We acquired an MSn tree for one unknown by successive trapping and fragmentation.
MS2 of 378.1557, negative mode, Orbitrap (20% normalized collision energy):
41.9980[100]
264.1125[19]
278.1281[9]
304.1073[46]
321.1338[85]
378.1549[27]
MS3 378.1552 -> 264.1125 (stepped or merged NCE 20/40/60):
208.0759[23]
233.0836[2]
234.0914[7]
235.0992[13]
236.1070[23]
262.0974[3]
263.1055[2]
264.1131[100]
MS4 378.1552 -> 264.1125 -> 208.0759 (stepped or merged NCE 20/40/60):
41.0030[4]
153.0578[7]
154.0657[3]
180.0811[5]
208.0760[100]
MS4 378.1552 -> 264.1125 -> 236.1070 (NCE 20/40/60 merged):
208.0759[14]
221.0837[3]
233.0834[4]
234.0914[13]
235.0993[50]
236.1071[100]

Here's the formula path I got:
C20H20N5O3- -(C4H6N2O2)-> C16H14N3O- -(C2H4N2)-> C14H10NO-
C20H20N5O3- -(C4H6N2O2)-> C16H14N3O- -(N2)-> C16H14NO-
{"adduct": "[M-H]-", "formula": "C20H21N5O3", "smiles": "c12cc(-c3cccc(C)c3)nn1c(=O)c1c(n2CC(=O)NC(=O)NC)CCC1"}
